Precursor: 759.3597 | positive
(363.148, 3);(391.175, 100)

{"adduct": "[2M+Na]+", "formula": "C20H24N4O3", "instrument": "Bruker timsTOF Pro 2", "collision_energy": "20/40/60 eV combined", "ccs": "290.5"}
